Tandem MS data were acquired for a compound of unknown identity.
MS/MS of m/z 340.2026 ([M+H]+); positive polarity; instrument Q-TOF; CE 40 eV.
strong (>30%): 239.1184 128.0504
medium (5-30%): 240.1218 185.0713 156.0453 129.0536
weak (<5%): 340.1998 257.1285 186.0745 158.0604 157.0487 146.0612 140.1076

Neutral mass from [M+H]+: 340.2026 - 1.0073 = 339.1953 Da.
Formula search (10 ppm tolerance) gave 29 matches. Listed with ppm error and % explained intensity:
C11H27FN7O2P +1.6 ppm, 64%
C20H25N3O2 +1.9 ppm, 93%
C13H22FN9O +6.5 ppm, 74%
C16H21N9 +9.8 ppm, 88%
Selected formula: C20H25N3O2 (error +1.9 ppm, RDBE 10).
Diagnostic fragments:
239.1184 C15H15N2O+, loss of C5H11NO
185.0713 C11H9N2O+, loss of C9H17NO
156.0453 C10H6NO+, loss of C10H20N2O
128.0504 C9H6N+, loss of C11H20N2O2
Q: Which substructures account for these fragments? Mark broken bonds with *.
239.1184 *C1CCN(C(=O)c2nccc3ccccc23)CC1
156.0453 *C(=O)c1nccc2ccccc12
128.0504 *c1nccc2ccccc12
The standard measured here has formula C20H25N3O2 and structure CC1CN(C2CCN(C(=O)c3nccc4ccccc34)CC2)CCO1.
A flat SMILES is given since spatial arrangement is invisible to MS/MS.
